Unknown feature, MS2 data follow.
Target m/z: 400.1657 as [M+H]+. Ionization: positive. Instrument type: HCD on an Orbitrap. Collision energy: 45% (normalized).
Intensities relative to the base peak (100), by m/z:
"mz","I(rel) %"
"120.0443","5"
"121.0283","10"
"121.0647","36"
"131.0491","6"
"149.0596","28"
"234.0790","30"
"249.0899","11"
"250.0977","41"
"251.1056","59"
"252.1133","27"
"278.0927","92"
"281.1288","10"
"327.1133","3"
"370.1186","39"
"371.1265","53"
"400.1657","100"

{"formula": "C24H21N3O3", "smiles": "CCOc1ccccc1C(=O)Nc1cccc(-n2c(C)nc3ccccc3c2=O)c1"}
